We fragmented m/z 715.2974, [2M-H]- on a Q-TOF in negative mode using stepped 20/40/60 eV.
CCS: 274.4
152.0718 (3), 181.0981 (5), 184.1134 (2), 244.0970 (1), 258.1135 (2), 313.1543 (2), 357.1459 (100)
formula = C19H22N2O5
fragments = 357.1459 C19H21N2O5-, 181.0981 C9H13N2O2-, 152.0718 C8H10NO2-
groups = carboxylic acid; amide; benzene ring
smiles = c1cc(C(=O)O)ccc1CCC(=O)NC1(c2cc(C)no2)CCOCC1
name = 4-(2-{[4-(3-methyl-1,2-oxazol-5-yl)oxan-4-yl]carbamoyl}ethyl)benzoic acid
